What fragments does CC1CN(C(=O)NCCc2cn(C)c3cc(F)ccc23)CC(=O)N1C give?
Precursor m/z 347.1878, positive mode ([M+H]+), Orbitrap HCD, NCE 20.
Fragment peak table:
| Peak | peak_mz | I(rel) (%) |
| :-: | :-: | :-: |
| 1 | 101.1073 | 14 |
| 2 | 129.1023 | 100 |
| 3 | 176.0873 | 80 |
| 4 | 219.0933 | 10 |
